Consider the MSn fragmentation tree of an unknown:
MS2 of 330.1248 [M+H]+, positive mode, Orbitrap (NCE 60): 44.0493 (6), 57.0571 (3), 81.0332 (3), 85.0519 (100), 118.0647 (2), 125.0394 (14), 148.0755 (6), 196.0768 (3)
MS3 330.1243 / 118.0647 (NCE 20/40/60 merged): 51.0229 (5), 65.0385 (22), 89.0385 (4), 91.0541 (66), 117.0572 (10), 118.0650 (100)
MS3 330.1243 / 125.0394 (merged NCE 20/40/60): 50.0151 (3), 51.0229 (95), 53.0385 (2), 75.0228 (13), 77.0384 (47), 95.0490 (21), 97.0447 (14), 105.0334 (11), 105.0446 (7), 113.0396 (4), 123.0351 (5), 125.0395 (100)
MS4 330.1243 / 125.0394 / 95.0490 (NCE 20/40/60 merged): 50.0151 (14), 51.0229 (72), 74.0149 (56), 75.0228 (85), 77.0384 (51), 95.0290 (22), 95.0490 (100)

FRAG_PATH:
C17H17FN3O3+, minus C9H9FN2O3 gives C8H8N+
C17H17FN3O3+, minus C10H11N3O2 gives C7H6FO+
Question: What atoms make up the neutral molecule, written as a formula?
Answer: C17H16FN3O3
Question: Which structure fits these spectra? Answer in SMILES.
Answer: O=C(COc1ccccc1F)NCCn1cc(-c2ccoc2)cn1
